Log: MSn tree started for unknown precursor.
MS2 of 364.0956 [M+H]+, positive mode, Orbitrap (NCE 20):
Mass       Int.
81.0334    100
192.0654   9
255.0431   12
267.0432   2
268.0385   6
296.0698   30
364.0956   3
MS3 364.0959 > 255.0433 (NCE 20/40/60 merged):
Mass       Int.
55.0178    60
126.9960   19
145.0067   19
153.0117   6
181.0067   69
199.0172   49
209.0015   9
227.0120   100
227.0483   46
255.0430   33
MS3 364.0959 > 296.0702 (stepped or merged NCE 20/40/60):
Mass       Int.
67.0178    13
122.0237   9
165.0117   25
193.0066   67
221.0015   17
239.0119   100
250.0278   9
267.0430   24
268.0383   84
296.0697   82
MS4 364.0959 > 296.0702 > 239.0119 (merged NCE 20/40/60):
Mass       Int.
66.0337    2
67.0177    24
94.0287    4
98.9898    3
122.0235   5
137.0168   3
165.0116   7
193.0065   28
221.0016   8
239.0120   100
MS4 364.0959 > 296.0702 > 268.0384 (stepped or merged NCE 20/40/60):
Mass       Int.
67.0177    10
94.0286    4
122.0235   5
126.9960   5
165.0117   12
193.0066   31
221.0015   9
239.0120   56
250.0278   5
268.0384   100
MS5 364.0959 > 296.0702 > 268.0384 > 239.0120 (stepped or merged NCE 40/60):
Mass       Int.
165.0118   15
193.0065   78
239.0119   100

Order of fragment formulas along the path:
C16H18N3O5S+ -(C6H7NO)-> C10H11N2O4S+
C16H18N3O5S+ -(C4H4O)-> C12H14N3O4S+ -(C3H7N)-> C9H7N2O4S+
C16H18N3O5S+ -(C4H4O)-> C12H14N3O4S+ -(C2H4)-> C10H10N3O4S+ -(CH3N)-> C9H7N2O4S+
{"formula": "C16H17N3O5S", "smiles": "CCOC(=O)c1csc(NC(=O)C2CC(=O)N(Cc3ccco3)C2)n1"}
